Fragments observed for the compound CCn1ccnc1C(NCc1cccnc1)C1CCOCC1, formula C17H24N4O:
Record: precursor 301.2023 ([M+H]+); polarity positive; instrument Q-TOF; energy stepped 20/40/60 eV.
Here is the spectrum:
69.0449/0.07 = C3H5N2+
81.0451/0.06 = C4H5N2+
82.0526/0.07 = C4H6N2+
92.0497/0.07 = C6H6N+
97.0762/0.30 = C5H9N2+
109.0761/0.07 = C6H9N2+
110.0838/0.06 = C6H10N2+
119.0607/0.06 = C7H7N2+
120.0681/0.06 = C7H8N2+
133.0763/0.06 = C8H9N2+
135.0922/0.11 = C8H11N2+
147.0917/0.07 = C9H11N2+
148.0993/0.04 = C9H12N2+
161.1075/0.10 = C10H13N2+
163.1234/0.55 = C10H15N2+
165.1393/0.03 = C10H17N2+
175.1233/0.12 = C11H15N2+
193.1341/1.00 = C11H17N2O+
205.1338/0.06 = C12H17N2O+
301.2033/0.03 = C17H25N4O+
CCS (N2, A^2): 169.0
